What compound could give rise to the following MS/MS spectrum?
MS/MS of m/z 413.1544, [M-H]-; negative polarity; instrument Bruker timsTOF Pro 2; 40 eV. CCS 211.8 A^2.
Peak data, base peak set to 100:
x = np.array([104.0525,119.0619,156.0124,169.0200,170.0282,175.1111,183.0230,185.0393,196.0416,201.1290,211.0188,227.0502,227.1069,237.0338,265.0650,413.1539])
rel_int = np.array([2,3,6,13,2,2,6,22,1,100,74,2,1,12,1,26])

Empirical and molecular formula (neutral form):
C22H26N2O4S
Any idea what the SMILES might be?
CC(C)c1ccc2c(c1)C1(CCO2)CC1C(=O)NCc1ccc(S(N)(=O)=O)cc1
